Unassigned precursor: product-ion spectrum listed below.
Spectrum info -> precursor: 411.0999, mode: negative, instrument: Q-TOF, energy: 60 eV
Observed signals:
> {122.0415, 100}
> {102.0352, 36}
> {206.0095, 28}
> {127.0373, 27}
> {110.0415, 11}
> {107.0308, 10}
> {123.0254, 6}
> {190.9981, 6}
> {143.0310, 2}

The [M-H]- assignment implies a neutral mass of 411.0999 + 1.0073 = 412.1072 Da.
Mass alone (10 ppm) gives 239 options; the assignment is C19H19F3N2O3S, error +0.8 ppm, RDBE 10.
My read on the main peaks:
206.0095 C7H6F2NO2S-, loss of C12H12FNO
122.0415 C7H5FN-, loss of C12H13F2NO3S
110.0415 C6H5FN-, loss of C13H13F2NO3S
107.0308 C7H4F-, loss of C12H14F2N2O3S
102.0352 C7H4N-, loss of C12H14F3NO3S
Bond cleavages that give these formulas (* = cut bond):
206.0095 *N(*)S(=O)(=O)c1ccc(C(F)F)cc1
110.0415 *Nc1ccc(F)cc1
It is 1-[4-(difluoromethyl)benzenesulfonyl]-N-(4-fluorophenyl)piperidine-4-carboxamide, C19H19F3N2O3S; SMILES string C1CC(C(=O)Nc2ccc(F)cc2)CCN1S(=O)(=O)c1ccc(C(F)F)cc1.
